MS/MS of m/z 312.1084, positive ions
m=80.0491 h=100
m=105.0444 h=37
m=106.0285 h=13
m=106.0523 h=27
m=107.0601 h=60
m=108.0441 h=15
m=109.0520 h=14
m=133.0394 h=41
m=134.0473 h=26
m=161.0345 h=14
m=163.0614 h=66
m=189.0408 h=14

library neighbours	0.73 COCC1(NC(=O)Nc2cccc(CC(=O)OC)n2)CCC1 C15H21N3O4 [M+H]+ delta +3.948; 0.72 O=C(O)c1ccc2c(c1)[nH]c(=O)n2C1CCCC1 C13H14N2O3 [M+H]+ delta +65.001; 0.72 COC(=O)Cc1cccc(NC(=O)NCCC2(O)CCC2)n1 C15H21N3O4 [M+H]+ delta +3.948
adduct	[M+H]+
formula	C15H13N5O3
fragments	163.0614 C7H7N4O+, 134.0473 C7H6N2O+, 133.0394 C7H5N2O+, 108.0441 C6H6NO+, 107.0601 C6H7N2+, 106.0523 C6H6N2+, 105.0444 C6H5N2+, 80.0491 C5H6N+
rdbe	12
groups	methoxy; urea; benzene ring
smiles	c1cc(OC)ccc1NC(=O)Nc1ccc2[nH]nnc(=O)c2c1
instrument	Orbitrap ID-X
collision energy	NCE 60%
